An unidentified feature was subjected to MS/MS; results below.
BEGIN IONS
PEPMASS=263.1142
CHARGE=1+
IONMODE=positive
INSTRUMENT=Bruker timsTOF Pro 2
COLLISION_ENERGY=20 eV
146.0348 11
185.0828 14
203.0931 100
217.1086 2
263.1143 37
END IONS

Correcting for [M+H]+, the parent compound comes out at 263.1142 - 1.0073 = 262.1069 Da.
Formula: C12H14N4O3, +1.3 ppm, RDBE 8 (one of 16 candidates at 10 ppm).
Fragment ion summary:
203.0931 C10H11N4O+, loss of C2H4O2
185.0828 C10H9N4+, loss of C2H6O3
146.0348 C7H4N3O+, loss of C5H11NO2
So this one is methyl 2-({3H-imidazo[4,5-b]pyridin-7-yl}formamido)butanoate, C12H14N4O3, with SMILES CCC(NC(=O)c1ccnc2[nH]cnc12)C(=O)OC.
